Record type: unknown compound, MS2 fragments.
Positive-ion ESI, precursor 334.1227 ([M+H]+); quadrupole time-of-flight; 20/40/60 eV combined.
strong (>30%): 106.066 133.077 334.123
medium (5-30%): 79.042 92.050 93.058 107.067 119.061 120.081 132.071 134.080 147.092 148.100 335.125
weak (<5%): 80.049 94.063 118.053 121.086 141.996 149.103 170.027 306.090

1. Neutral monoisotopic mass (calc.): 333.1147
2. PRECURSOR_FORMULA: C16H20N3O3S+
3. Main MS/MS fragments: 148.100 C9H12N2+; 147.092 C9H11N2+; 133.077 C8H9N2+; 106.066 C7H8N+; 93.058 C6H7N+
4. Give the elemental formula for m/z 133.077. C8H9N2+
5. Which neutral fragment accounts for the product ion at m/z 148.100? C7H8NO3S
6. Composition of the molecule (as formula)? C16H19N3O3S
7. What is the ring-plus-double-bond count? 9
8. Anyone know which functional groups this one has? sulfonamide, pyridine
9. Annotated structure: c1(CN(C2CC2)S(=O)(=O)c2ccc(OCC)nc2)cccnc1
